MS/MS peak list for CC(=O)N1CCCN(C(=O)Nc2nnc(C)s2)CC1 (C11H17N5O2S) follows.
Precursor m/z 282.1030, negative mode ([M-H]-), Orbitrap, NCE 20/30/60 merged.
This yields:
41.9982:7[CNO-] 58.0296:34[C2H4NO-] 70.0659:23[C4H8N-] 83.0247:2[C3H3N2O-] 114.0132:4[C3H4N3S-] 141.1033:32[C7H13N2O-] 209.1046:14 282.1032:100[C11H16N5O2S-]
